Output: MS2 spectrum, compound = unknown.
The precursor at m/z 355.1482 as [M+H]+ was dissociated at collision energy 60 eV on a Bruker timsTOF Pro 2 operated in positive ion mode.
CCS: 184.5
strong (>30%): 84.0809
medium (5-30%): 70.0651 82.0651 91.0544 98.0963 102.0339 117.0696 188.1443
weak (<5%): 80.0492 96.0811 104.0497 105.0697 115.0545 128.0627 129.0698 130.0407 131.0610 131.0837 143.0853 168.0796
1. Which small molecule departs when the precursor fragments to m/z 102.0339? C13H19NO2S
2. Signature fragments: 91.0544 = benzyl/tropylium; 84.0809 = tetrahydropyridinium (piperidine type)
3. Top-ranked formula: C20H22N2O2S
4. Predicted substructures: nitrile, sulfonamide, benzene ring, piperidine
5. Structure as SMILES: C1CN(S(=O)(=O)c2ccccc2C#N)CCC1CCc1ccccc1
